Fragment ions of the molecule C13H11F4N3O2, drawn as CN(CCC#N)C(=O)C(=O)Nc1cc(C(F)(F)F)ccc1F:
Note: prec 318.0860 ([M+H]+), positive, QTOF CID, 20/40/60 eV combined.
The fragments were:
83.0236 81
111.0556 1000
151.0172 22
180.0440 55
186.0151 23
298.0800 50
Ion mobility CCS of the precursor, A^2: 166.1
